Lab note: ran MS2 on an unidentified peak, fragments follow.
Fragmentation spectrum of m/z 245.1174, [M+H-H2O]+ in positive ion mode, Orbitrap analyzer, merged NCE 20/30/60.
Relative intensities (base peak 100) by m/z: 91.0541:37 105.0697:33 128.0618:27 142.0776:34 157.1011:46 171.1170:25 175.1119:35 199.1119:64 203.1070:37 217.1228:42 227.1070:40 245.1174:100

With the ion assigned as [M+H-H2O]+, the free molecule has mass 245.1174 + 17.0033 = 262.1207.
Candidates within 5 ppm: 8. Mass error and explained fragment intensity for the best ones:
C15H18O4 +0.7 ppm, 100%
C12H19FO5 -3.7 ppm, 60%
C9H19N4O3P +4.6 ppm, 65%
C15H18O4 explains m/z 199.1119 as C14H15O+, a fragment for which C9H19N4O3P has no subformula.
The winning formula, C15H18O4, shows a +0.7 ppm deviation and RDBE 7.
Taking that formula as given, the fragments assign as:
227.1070 C15H15O2+, loss of water (H2O)
217.1228 C14H17O2+, loss of carbon monoxide (CO)
199.1119 C14H15O+, loss of formic acid (or H2O + CO) (CH2O2)
157.1011 C12H13+, loss of C3H4O3
91.0541 C7H7+, loss of C8H10O3
Predicted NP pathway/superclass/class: Terpenoids; Sesquiterpenoids
Everything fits Psilostachyin B, C15H18O4, SMILES C=C1C(=O)OC2C1CCC(C)=C1CCC(=O)OC12C.
